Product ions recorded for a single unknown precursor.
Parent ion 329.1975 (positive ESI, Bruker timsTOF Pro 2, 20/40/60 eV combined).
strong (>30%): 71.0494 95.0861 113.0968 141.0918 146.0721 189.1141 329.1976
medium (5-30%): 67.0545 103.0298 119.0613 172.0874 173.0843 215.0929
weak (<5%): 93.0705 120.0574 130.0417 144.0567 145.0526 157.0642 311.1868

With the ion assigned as [M+H]+, the free molecule has mass 329.1975 - 1.0073 = 328.1902.
For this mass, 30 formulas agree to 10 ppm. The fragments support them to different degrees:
C18H24N4O2 +0.9 ppm, 100%
C11H24N10S -1.2 ppm, 85%
C16H29N2O3P -4.1 ppm, 93%
C11H21FN10O +5.6 ppm, 94%
C14H20N10 +9.1 ppm, 91%
Fragments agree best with C18H24N4O2, which has 9 rings plus double bonds and a +0.9 ppm error.
With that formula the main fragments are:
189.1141 C10H13N4+, loss of C8H12O2
146.0721 C8H8N3+, loss of C10H17NO2
141.0918 C8H13O2+, loss of C10H12N4
113.0968 C7H13O+, loss of C11H12N4O
95.0861 C7H11+, loss of C11H14N4O2
Product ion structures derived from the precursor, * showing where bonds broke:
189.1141 *N1CCN(c2ccc(C#N)cn2)CC1
141.0918 *C(=O)C1CCCOC1CC
113.0968 *C1CCCOC1CC
We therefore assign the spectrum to CCC1OCCCC1C(=O)N1CCN(c2ccc(C#N)cn2)CC1, a compound of formula C18H24N4O2.
